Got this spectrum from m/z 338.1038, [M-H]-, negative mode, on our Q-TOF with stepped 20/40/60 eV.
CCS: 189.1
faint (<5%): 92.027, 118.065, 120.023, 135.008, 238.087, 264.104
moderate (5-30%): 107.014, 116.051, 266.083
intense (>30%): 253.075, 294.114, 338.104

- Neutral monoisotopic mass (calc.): 339.1107
- Parent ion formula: C19H16NO5-
- Peak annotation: 294.114 C18H16NO3-, 266.083 C16H12NO3-, 264.104 C17H14NO2-, 253.075 C15H11NO3-, 238.087 C15H12NO2-, 118.065 C8H8N-, 116.051 C8H6N-, 107.014 C6H3O2-
- Any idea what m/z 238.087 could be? C15H12NO2-
- Losses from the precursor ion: CO2 (carbon dioxide) to 294.114
- What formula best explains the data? C19H17NO5
- Number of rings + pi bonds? 12
- Substructures: carboxylic acid; amide; benzene ring
- Report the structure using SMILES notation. c1c(C(=O)O)ccc2c1CCN2C(=O)c1ccc2c(c1)OCCCO2
